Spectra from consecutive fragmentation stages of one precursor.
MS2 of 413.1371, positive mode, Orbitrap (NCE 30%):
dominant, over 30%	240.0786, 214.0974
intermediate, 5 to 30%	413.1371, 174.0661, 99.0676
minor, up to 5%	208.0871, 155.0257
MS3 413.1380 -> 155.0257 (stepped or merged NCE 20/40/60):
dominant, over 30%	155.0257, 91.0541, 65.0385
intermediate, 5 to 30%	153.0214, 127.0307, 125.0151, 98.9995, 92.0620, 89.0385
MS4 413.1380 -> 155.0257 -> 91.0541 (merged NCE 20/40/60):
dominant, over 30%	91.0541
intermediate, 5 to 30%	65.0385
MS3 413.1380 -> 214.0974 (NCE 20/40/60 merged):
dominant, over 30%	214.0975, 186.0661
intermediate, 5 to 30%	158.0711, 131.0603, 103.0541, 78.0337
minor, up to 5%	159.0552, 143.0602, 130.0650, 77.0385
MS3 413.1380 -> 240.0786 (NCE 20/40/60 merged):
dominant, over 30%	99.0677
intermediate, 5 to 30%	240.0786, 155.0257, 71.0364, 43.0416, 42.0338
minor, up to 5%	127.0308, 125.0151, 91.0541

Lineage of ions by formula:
C21H22ClN4O3+ -(C13H14N4O2)-> C8H8ClO+ -(CHClO)-> C7H7+
C21H22ClN4O3+ -(C9H10ClNO2)-> C12H12N3O+
C21H22ClN4O3+ -(C9H7N3O)-> C12H15ClNO2+
adduct: [M+H]+
formula: C21H21ClN4O3
smiles: Cc1cc(OCC(=O)NCCCn2nc(-c3ccncc3)ccc2=O)ccc1Cl
